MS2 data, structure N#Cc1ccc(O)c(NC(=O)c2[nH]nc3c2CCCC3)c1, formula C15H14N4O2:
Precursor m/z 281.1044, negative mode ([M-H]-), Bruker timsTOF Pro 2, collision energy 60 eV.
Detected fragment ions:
strong (>30%): 133.041 [C7H5N2O-] 132.033 [C7H4N2O-]
medium (5-30%): 116.014 [C7H2NO-] 143.026 [C8H3N2O-]
weak (<5%): 159.021 [C8H3N2O2-] 106.030 [C6H4NO-] 115.030 [C7H3N2-] 88.020 [C6H2N-]
